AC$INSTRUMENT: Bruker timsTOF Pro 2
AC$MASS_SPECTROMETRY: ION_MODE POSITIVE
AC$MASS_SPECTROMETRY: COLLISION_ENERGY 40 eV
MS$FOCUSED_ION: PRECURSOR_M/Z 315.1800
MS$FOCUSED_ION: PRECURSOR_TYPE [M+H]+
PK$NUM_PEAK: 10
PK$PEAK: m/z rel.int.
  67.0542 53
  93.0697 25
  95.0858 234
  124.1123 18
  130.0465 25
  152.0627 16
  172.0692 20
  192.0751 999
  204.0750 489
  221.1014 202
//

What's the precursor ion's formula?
C15H22F3N4+
Which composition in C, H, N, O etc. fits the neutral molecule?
C15H21F3N4
Rings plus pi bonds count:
6
Structure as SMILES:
FC(F)(F)C1CCc2nnc(CNC3CCCC34CC4)n2C1
